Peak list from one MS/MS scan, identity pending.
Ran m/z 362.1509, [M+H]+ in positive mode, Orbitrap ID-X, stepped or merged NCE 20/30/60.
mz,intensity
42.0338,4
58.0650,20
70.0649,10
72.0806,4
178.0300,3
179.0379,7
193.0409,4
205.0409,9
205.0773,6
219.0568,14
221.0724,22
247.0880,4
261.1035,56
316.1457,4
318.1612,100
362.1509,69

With [M+H]+ as the ion type, we get M = 362.1509 - 1.0073 = 361.1436.
There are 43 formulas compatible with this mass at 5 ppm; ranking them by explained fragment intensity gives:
C18H20FN3O4 -0.4 ppm, 100%
C9H22F2N7O4P -0.8 ppm, 100%
C12H24N7O2PS -3.8 ppm, 100%
C11H28N3O6PS -0.1 ppm, 98%
Candidate C18H20FN3O4 preferred (-0.4 ppm, RDBE 10); candidates such as C9H22F2N7O4P achieve the same coverage only with more heteroatom kinds.
Here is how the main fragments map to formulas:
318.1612 C17H21FN3O2+, loss of carbon dioxide (CO2)
261.1035 C14H14FN2O2+, loss of C4H7NO2
221.0724 C11H10FN2O2+, loss of C7H11NO2
219.0568 C11H8FN2O2+, loss of C7H13NO2
58.0650 C3H8N+, loss of C15H13FN2O4
Chemical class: Organoheterocyclic compounds > Quinolines and derivatives > Quinoline carboxylic acids
Which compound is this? Levofloxacin, C18H20FN3O4, SMILES CC1COc2c(N3CCN(C)CC3)c(F)cc3c(=O)c(C(=O)O)cn1c23.
Exact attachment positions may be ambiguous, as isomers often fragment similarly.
